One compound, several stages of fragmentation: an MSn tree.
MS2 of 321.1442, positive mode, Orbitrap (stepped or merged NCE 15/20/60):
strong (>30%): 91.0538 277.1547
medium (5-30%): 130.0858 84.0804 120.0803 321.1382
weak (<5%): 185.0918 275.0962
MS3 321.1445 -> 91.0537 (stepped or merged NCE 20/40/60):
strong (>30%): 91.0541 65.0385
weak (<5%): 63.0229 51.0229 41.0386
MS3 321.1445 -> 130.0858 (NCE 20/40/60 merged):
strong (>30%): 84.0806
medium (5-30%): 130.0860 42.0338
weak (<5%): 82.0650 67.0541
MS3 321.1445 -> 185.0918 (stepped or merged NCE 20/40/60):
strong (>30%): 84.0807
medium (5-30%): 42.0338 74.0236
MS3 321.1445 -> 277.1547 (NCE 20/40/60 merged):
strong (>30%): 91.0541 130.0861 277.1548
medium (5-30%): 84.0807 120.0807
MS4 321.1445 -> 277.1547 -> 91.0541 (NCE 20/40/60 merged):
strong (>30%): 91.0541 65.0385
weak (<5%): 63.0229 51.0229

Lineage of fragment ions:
C16H21N2O5+ -(C9H14N2O5)-> C7H7+
C16H21N2O5+ -(C10H9NO3)-> C6H12NO2+
C16H21N2O5+ -(C8H8O2)-> C8H13N2O3+
C16H21N2O5+ -(CO2)-> C15H21N2O3+ -(C8H14N2O3)-> C7H7+
1. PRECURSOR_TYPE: [M+H]+
2. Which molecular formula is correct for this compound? C16H20N2O5
3. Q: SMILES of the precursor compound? CC1(C(=O)O)CCCN1C(=O)CNC(=O)OCc1ccccc1
